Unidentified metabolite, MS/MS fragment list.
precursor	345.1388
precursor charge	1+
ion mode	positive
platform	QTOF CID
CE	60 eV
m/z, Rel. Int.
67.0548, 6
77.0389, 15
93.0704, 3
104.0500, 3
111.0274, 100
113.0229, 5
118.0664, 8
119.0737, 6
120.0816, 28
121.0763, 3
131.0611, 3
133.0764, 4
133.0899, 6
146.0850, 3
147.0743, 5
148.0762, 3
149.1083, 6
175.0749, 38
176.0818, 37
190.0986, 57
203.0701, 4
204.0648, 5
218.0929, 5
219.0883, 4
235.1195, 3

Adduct [M+H]+ -> M = 345.1388 - 1.0073 = 344.1315 Da
Formula: C17H20N4O2S, +2.4 ppm, RDBE 10 (one of 72 candidates at 10 ppm).
So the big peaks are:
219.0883 C10H11N4O2+, loss of C7H10S
218.0929 C11H12N3O2+, loss of C6H9NS
190.0986 C10H12N3O+, loss of C7H9NOS
176.0818 C9H10N3O+, loss of C8H11NOS
111.0274 C6H7S+, loss of C11H14N4O2
Fragments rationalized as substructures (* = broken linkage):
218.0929 *C(=O)Cc1c(C)nc2c(c1C)c(=O)[nH]n2C
190.0986 *Cc1c(C)nc2c(c1C)c(=O)[nH]n2C
176.0818 *c1c(C)nc2c(c1C)c(=O)[nH]n2C
111.0274 *Cc1sccc1C
Best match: Cc1ccsc1CNC(=O)Cc1c(C)nc2c(c1C)c(=O)[nH]n2C [C17H20N4O2S]
